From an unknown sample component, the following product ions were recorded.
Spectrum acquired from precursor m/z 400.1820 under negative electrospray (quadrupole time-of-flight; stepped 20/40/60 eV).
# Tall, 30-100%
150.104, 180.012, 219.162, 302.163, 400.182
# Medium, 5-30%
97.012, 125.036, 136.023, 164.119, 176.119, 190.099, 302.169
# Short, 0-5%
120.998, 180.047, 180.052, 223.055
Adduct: [M-H]-
Formula: C20H27N5O2S
Smiles: Cc1cc(N2CCN(C(=O)CNC(=O)c3ccc(C)s3)CC2)nc(C(C)C)n1
Name: 5-methyl-N-(2-{4-[6-methyl-2-(propan-2-yl)pyrimidin-4-yl]piperazin-1-yl}-2-oxoethyl)thiophene-2-carboxamide
